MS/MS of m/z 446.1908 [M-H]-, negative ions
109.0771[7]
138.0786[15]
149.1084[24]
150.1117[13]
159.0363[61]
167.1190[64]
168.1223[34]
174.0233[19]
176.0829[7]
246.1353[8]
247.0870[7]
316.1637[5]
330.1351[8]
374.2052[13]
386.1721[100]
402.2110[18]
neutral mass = 447.1994
formula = C21H24F3N7O
fragments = 386.1721 C21H20N7O-, 330.1351 C19H16N5O-, 246.1353 C12H16N5O-, 159.0363 C9H4FN2-, 138.0786 C5H8N5-, 109.0771 C6H9N2-
groups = amide; nitrile; benzene ring; trifluoromethyl
smiles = CNc1nc(C)nc(NC2CCCC(C(=O)NCc3ccc(C#N)cc3C(F)(F)F)C2)n1
instrument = Orbitrap ID-X
collision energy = NCE 30%
